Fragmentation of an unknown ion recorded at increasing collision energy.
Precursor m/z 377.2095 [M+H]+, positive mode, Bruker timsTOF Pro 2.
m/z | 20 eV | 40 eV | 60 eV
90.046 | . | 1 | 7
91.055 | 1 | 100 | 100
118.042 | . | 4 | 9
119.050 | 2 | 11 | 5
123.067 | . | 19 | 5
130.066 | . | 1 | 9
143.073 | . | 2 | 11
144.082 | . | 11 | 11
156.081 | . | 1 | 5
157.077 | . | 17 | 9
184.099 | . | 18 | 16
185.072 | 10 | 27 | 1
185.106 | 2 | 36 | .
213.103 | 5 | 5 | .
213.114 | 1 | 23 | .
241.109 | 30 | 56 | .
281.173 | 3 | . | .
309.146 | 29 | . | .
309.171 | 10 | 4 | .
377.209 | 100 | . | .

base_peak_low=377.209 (C21H25N6O+); base_peak_high=91.055 (C7H7+)
1. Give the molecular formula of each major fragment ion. 309.146 C16H17N6O+; 241.109 C13H13N4O+; 213.114 C12H13N4+; 185.072 C11H9N2O+; 157.077 C10H9N2+; 144.082 C10H10N+; 143.073 C10H9N+; 123.067 C5H7N4+
2. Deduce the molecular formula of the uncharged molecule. C21H24N6O
3. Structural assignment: CC1CC(n2nnc3c2CN(C(=O)c2ccc(Cn4cccn4)cc2)CC3)C1
